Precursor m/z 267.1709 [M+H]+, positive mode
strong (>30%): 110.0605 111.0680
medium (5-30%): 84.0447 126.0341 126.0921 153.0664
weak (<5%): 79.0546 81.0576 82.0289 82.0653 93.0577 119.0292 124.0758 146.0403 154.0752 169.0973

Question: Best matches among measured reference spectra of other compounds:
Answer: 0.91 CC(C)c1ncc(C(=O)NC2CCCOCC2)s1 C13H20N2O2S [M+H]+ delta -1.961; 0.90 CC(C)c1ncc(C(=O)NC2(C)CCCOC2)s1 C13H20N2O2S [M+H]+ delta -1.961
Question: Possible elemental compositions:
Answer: C7H22N8OS (-0.4 ppm), C11H23FN2O4 (-2.1 ppm), C14H22N2O3 (+2.2 ppm), C13H27ClO3 (-4.7 ppm), C14H22F4 (-8.0 ppm); 12 CHNOPSFCl formulas within 10 ppm
Question: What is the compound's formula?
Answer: C14H22N2O3
Question: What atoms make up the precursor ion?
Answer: C14H23N2O3+
Question: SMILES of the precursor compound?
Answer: CCC1OCCC1NC(=O)c1oc(C(C)C)nc1C
Question: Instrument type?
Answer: Bruker timsTOF Pro 2
Question: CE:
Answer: 60 eV
Question: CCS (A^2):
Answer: 171.2
